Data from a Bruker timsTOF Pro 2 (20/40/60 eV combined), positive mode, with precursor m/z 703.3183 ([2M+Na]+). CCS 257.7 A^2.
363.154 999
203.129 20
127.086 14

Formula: C17H20N6O2
Fragments: 363.154 C17H20N6NaO2+
Smiles: C1CN(C(=O)c2cc(-c3ccco3)[nH]n2)CCC1c1nncn1CC
